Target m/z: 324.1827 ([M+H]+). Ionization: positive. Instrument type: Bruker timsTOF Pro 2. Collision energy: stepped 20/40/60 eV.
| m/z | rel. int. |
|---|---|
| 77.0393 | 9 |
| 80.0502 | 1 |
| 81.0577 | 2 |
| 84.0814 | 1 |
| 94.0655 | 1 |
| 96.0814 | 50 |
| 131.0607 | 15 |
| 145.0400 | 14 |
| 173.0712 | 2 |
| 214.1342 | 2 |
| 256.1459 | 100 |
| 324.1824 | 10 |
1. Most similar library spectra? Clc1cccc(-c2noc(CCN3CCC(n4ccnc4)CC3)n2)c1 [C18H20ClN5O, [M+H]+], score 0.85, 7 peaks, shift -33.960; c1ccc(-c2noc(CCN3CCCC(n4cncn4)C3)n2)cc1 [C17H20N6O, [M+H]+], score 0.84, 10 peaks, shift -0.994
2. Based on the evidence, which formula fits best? C18H21N5O
3. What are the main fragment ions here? 256.1459 C15H18N3O+, 145.0400 C8H5N2O+, 131.0607 C8H7N2+, 96.0814 C6H10N+, 77.0393 C6H5+
4. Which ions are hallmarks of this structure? 77.0393 = phenyl
5. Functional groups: tertiary amine, benzene ring, piperidine, imidazole
6. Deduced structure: c1ccc(-c2noc(CCN3CCCC(n4ccnc4)C3)n2)cc1
